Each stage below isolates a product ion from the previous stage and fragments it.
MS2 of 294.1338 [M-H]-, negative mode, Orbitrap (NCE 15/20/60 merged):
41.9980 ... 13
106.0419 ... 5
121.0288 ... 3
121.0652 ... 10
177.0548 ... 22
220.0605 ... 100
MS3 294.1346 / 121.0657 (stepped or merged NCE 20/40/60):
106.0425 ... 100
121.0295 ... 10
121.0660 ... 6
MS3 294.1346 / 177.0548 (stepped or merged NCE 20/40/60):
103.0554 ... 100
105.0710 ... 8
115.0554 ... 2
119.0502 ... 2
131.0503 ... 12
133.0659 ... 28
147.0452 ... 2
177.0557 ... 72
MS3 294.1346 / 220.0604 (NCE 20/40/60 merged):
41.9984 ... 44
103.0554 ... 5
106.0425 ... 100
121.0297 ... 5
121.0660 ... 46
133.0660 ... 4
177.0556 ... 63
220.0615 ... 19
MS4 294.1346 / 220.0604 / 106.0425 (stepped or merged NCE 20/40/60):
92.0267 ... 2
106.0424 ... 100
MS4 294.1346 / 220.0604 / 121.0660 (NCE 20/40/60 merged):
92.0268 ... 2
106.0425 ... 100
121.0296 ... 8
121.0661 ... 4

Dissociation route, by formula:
C15H20NO5-, minus C7H11NO4 gives C8H9O-
C15H20NO5-, minus C5H11NO2 gives C10H9O3-
C15H20NO5-, minus C4H10O gives C11H10NO4-, minus C4H4NO3 gives C7H6O-
C15H20NO5-, minus C4H10O gives C11H10NO4-, minus C3HNO3 gives C8H9O-
1. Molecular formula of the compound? C15H21NO5
2. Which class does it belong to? Carboxylic acids and derivatives
3. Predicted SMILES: COc1cccc(CC(NC(=O)OC(C)(C)C)C(=O)O)c1
4. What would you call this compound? Boc-3-Methoxy-L-Phenylalanine
